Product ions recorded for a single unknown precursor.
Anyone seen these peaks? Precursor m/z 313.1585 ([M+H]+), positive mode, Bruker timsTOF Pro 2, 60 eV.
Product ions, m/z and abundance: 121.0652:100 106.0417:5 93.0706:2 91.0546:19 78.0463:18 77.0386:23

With [M+H]+ as the ion type, we get M = 313.1585 - 1.0073 = 312.1512.
Taking C15H24N2O3S from the 35 candidates at 10 ppm (+1.5 ppm error, RDBE 5).
Main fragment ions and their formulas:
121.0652 C8H9O+, loss of C7H16N2O2S; methoxybenzyl
106.0417 C7H6O+, loss of C8H19N2O2S
91.0546 C7H7+, loss of C8H18N2O3S; benzyl/tropylium
78.0463 C6H6+, loss of C9H19N2O3S
77.0386 C6H5+, loss of C9H20N2O3S; phenyl
Parts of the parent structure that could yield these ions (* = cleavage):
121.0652 *Cc1ccc(OC)cc1
106.0417 *c1ccc(OC)cc1
91.0546 *Cc1ccc(*)cc1
78.0463 *c1ccc(*)cc1
Best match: N-[(4-methoxyphenyl)methyl]-N,3-dimethylpiperidine-1-sulfonamide (C15H24N2O3S), SMILES COc1ccc(CN(C)S(=O)(=O)N2CCCC(C)C2)cc1
